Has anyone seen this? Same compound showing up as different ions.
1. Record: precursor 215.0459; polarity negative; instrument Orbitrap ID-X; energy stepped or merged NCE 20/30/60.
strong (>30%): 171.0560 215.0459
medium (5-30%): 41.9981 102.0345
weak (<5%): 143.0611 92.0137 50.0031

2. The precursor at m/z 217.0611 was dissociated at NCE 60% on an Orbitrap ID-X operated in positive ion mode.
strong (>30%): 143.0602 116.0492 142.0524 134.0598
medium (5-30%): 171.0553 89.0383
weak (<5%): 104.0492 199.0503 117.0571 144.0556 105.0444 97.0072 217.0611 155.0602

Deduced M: 216.0532 from 215.0459 as [M-H]-; 216.0538 from 217.0611 as [M+H]+.
Predicted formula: C11H8N2O3. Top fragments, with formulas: from the [M-H]- precursor, 171.0560 C10H7N2O-, 41.9981 CNO-. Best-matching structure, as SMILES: O=C(O)c1ccc(-c2cccnc2)[nH]c1=O.
